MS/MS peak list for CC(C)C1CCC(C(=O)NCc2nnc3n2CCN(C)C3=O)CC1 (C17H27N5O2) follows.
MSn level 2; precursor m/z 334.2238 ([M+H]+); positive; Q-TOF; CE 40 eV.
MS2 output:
334.224 | 100
153.078 | 69
182.104 | 18
128.083 | 5
111.056 | 3
165.078 | 3
83.086 | 2
181.097 | 2
